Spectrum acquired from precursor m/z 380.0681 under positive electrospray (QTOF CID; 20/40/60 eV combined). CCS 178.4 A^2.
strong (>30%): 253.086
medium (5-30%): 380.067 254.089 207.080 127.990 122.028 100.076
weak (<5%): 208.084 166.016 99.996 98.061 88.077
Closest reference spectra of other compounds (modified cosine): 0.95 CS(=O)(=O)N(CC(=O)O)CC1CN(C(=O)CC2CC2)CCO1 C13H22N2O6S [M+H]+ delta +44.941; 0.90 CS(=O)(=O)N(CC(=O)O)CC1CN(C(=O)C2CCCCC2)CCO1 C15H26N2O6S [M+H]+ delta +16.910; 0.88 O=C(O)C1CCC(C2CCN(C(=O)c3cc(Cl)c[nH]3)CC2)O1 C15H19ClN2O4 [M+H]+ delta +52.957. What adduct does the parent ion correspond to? [M+H]+. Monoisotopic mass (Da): 379.0605. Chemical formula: C13H18ClN3O6S. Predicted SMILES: CS(=O)(=O)N(CC(=O)O)CC1CN(C(=O)c2cc(Cl)c[nH]2)CCO1. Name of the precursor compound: 2-(N-{[4-(4-chloro-1H-pyrrole-2-carbonyl)morpholin-2-yl]methyl}methanesulfonamido)acetic acid.
